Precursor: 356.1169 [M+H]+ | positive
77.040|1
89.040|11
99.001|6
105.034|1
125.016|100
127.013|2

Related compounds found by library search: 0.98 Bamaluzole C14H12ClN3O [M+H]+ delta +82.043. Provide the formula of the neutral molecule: C19H18ClN3O2. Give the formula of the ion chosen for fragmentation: C19H19ClN3O2+. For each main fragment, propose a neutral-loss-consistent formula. 125.016 C7H6Cl+; 89.040 C7H5+. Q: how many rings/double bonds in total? 12. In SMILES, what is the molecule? Cc1noc(-c2ccccc2)c1NC(=O)N(C)Cc1cccc(Cl)c1. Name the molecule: 1-[(3-chlorophenyl)methyl]-1-methyl-3-(3-methyl-5-phenyl-1,2-oxazol-4-yl)urea. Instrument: Bruker timsTOF Pro 2. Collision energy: 60 eV. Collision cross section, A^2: 180.8.
